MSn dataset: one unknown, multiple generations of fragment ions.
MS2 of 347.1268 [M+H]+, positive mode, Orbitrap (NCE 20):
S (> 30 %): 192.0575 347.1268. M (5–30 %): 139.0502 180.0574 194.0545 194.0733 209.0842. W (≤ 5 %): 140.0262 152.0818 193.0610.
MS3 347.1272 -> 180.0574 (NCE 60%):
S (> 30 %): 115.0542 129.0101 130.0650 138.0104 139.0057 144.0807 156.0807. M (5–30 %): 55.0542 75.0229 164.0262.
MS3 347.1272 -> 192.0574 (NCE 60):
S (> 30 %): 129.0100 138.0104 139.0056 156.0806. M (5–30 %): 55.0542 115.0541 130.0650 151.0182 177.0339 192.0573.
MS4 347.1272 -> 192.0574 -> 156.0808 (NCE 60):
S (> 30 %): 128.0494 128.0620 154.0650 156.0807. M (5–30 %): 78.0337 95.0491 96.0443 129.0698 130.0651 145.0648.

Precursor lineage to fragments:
C17H20ClN4O2+ -(C7H9N3O2)-> C10H11ClN+
C17H20ClN4O2+ -(C6H9N3O2)-> C11H11ClN+ -(ClH)-> C11H10N+
Elemental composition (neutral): C17H19ClN4O2. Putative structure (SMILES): COc1nccc(C(=O)NCC2CCN(c3ccc(Cl)cc3)C2)n1.
